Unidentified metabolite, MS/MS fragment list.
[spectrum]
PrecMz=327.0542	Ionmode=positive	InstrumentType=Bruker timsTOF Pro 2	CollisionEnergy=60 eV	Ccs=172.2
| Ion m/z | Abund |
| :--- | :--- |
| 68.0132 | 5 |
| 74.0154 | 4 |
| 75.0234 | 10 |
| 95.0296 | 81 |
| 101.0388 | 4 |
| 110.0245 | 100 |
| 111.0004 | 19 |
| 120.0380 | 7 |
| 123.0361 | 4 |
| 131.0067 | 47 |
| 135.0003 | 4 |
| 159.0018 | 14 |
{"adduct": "[M+H]+", "neutral_mass": "326.0470", "precursor_ion": "C14H13ClFN2O4+", "fragments": "131.0067 C6H5ClF+, 95.0296 C6H4F+, 75.0234 C6H3+", "formula": "C14H12ClFN2O4", "rdbe": "9", "groups": "carboxylic acid; amide; benzene ring; aryl fluoride; aryl chloride", "smiles": "Cc1ocnc1C(=O)NC(CC(=O)O)c1ccc(Cl)c(F)c1"}
